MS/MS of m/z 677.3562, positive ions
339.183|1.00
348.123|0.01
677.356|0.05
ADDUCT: [2M+H]+
NEUTRAL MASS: 338.1743
FORMULA: C19H22N4O2
INSTRUMENT: Bruker timsTOF Pro 2
COLLISION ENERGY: 20 eV
CCS: 238.2
